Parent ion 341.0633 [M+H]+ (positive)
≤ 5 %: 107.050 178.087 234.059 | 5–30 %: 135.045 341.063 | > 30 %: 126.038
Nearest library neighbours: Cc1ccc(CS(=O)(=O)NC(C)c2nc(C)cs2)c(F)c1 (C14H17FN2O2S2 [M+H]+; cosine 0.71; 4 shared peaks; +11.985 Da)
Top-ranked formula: C14H16N2O4S2
What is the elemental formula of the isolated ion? C14H17N2O4S2+
Output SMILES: Cc1csc(C(C)NS(=O)(=O)Cc2ccc(C(=O)O)cc2)n1
Which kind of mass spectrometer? Bruker timsTOF Pro 2
CE: 20 eV
CCS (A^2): 174.7
